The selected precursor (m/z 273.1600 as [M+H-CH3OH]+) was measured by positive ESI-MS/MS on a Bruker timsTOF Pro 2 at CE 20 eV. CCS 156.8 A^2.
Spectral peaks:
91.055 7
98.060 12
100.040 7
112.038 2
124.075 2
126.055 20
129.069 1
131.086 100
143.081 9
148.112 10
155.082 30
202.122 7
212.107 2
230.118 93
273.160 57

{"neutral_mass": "304.1787", "precursor_ion": "C16H21N2O2+", "fragments": "230.118 C14H16NO2+, 155.082 C7H11N2O2+, 148.112 C10H14N+, 131.086 C10H11+, 126.055 C6H8NO2+", "formula": "C17H24N2O3", "rdbe": "7", "groups": "amide; methoxy; benzene ring", "smiles": "COc1ccc(C2(C(=O)NCCNC(C)=O)CCCC2)cc1"}
